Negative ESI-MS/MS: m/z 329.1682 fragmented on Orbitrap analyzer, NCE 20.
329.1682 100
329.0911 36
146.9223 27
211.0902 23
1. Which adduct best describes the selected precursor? [M-H]-
2. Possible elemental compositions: C16H24F2N2O3 (-0.1 ppm), C17H28FO3P (-1.6 ppm), C18H28ClFO2 (-2.1 ppm), C11H22N8O4 (-2.8 ppm), C19H26N2OS (-3.4 ppm); 18 CHNOPSFCl formulas within 5 ppm
3. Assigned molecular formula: C19H26N2OS
4. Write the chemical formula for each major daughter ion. 211.0902 C10H15N2OS-
5. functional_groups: thioether; benzene ring; pyrimidine
6. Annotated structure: CCCCCc1c(C)[nH]c(SCc2cc(C)ccc2C)nc1=O
